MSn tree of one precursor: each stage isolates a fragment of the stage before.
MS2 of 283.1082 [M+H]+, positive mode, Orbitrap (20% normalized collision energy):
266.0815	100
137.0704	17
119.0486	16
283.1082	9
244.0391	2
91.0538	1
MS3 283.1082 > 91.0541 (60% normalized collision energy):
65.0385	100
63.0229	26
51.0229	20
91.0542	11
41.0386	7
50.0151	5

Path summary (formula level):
C16H15N2O3+ -(C9H8N2O3)-> C7H7+
Q: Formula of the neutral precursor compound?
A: C16H14N2O3
Q: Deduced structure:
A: NC(=O)c1cccc(NC(=O)C2COc3ccccc32)c1
Q: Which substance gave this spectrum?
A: N-(3-carbamoylphenyl)-2,3-dihydro-1-benzofuran-3-carboxamide
